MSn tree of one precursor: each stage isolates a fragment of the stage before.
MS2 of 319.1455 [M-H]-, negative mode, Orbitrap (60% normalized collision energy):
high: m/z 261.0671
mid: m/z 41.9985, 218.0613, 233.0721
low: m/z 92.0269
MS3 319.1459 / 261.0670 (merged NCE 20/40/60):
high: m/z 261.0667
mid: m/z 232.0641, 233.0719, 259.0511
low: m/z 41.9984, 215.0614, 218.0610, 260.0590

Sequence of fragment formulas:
C20H19N2O2-, minus C4H10 gives C16H9N2O2-
- Assigned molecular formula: C20H20N2O2
- What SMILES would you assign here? CC(C)COc1ccc(C(=O)Nc2cccc3ncccc23)cc1
